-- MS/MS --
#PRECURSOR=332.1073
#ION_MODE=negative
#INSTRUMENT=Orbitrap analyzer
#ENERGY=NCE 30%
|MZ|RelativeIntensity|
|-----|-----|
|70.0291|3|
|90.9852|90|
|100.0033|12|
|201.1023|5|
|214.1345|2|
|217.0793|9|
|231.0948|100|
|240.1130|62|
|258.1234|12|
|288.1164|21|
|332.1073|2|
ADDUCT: [M-H]-
FORMULA: C16H19N3O3S
SMILES: CCC1CCc2nc(SCC(=O)NCC(=O)O)c(C#N)cc2C1
